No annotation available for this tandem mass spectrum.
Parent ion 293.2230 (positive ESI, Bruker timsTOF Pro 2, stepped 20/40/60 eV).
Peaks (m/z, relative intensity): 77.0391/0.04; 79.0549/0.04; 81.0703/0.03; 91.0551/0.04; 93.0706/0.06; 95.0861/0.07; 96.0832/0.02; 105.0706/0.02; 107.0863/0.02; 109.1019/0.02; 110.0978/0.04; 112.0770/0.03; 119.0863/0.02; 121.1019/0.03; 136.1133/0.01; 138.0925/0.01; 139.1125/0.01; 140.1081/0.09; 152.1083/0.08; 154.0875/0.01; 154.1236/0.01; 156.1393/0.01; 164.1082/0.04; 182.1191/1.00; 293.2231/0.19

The [M+H]+ assignment implies a neutral mass of 293.2230 - 1.0073 = 292.2157 Da.
Got 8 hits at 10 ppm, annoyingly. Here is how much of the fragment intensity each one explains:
C10H28N8S -0.1 ppm, 69%
C17H28N2O2 +2.2 ppm, 99%
C12H29ClN6 +5.1 ppm, 61%
C10H25FN8O +7.5 ppm, 18%
In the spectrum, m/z 140.1081 is attributed to C8H14NO+ from C17H28N2O2, which C10H28N8S cannot reproduce.
Top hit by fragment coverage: C17H28N2O2 [+2.2 ppm, RDBE 5]
Subformula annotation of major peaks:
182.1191 C10H16NO2+, loss of C7H13N
152.1083 C9H14NO+, loss of C8H15NO
140.1081 C8H14NO+, loss of C9H15NO
95.0861 C7H11+, loss of C10H18N2O2
93.0706 C7H9+, loss of C10H20N2O2
Structural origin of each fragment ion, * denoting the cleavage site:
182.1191 *C(=O)N1CCC2(CCOCC2)CC1
152.1083 *N1CCC2(CCOCC2)CC1
140.1081 *C(=O)NC1CC12CCCC2
95.0861 *C1CC12CCCC2
The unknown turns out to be N-{spiro[2.4]heptan-1-yl}-3-oxa-9-azaspiro[5.5]undecane-9-carboxamide; its formula is C17H28N2O2 and its SMILES is C1COCCC12CCN(C(=O)NC1CC13CCCC3)CC2.
